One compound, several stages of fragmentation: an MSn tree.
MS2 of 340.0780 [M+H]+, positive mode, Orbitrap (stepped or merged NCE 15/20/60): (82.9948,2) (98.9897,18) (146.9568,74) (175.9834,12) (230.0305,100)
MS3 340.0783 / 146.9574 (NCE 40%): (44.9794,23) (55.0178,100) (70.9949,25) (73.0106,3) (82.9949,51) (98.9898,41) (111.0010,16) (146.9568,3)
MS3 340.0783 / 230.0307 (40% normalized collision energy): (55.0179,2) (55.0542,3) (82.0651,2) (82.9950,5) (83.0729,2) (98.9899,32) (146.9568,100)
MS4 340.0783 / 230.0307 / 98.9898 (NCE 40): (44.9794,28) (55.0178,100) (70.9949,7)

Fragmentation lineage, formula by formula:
C14H18N3O3S2+, minus C10H15N3O gives C4H3O2S2+
C14H18N3O3S2+, minus C5H6N2O gives C9H12NO2S2+
Which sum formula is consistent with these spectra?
C14H17N3O3S2
Annotated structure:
Cc1ccc(OC2CCCN(S(=O)(=O)c3cccs3)C2)nn1
